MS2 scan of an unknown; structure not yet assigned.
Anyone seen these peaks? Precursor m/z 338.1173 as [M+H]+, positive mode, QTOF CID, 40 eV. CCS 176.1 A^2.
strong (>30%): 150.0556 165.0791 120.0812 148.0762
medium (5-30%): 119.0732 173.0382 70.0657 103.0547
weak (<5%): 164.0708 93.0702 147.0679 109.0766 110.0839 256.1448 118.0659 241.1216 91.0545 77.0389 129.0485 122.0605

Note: [M+H]+ assumed; M = 338.1173 - 1.0073 = 337.1100 Da.
Formula: C15H19N3O4S, +1.2 ppm, RDBE 8 (one of 67 candidates at 10 ppm).
Fragment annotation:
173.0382 C6H9N2O2S+, loss of C9H11NO2
165.0791 C9H11NO2+, loss of C6H9N2O2S
150.0556 C8H8NO2+, loss of C7H12N2O2S
148.0762 C9H10NO+, loss of C6H10N2O3S
120.0812 C8H10N+, loss of C7H10N2O4S
119.0732 C8H9N+, loss of C7H11N2O4S
103.0547 C8H7+, loss of C7H13N3O4S
Final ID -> CCc1ccc(C(=O)O)cc1NS(=O)(=O)c1c[nH]c(C(C)C)n1 | C15H19N3O4S
